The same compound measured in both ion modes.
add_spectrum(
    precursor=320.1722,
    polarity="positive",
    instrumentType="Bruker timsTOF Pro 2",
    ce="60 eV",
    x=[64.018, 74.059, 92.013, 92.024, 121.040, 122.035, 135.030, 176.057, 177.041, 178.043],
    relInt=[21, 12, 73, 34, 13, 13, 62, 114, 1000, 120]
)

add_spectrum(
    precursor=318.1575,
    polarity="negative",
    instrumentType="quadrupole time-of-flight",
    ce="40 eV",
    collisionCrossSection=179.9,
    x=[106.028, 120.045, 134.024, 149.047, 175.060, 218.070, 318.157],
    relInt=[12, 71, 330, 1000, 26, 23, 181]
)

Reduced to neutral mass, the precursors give 319.1649 from 320.1722 as [M+H]+, 319.1648 from 318.1575 as [M-H]-.
Q: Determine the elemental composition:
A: C15H21N5O3
Q: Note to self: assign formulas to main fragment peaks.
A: from the [M+H]+ precursor, 177.041 C7H5N4O2+, 176.057 C7H6N5O+, 135.030 C5H3N4O+
Q: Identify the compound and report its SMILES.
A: CC(C)C1COCCN(C(=O)c2n[nH]c3c(=O)n(C)cnc23)C1
